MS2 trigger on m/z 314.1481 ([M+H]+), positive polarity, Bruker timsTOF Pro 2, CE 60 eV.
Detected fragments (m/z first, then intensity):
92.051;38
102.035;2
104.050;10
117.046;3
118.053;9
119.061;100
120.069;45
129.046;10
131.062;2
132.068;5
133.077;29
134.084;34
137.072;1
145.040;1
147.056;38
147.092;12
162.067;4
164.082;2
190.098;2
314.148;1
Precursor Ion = C15H19F3N3O+
Formula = C15H18F3N3O
Rdbe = 7
Groups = amide; aniline nitrogen; pyridine; pyrrolidine; trifluoromethyl
Smiles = O=C(c1ccnc2c1CCN2)N1CCC(C(F)(F)F)C1(C)C
